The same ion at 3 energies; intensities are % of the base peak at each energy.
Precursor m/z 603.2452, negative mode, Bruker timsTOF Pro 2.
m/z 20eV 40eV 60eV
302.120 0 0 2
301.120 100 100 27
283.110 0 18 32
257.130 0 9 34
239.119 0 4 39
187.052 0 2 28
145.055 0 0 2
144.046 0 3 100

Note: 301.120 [C16H17N2O4-] is the top peak at low CE, replaced by 144.046 [C9H6NO-] once the energy is high.
{"adduct": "[2M-H]-", "formula": "C16H18N2O4", "smiles": "CC(C)(CCC(=O)O)NC(=O)c1cc2ccccc2c(=O)[nH]1"}
